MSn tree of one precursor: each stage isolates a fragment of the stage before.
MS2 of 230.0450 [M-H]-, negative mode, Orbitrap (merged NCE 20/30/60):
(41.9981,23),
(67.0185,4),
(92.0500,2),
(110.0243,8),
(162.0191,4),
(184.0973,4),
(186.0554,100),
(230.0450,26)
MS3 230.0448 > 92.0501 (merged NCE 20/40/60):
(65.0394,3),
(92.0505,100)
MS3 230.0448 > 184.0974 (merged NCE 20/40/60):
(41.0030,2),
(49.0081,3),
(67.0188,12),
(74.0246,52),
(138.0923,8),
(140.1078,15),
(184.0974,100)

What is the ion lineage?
C12H8NO4- -(C6H2O4)-> C6H6N-
FORMULA	C12H9NO4
SMILES	O=C(O)c1cccc(NC(=O)c2ccco2)c1
NAME	3-(furan-2-amido)benzoic acid
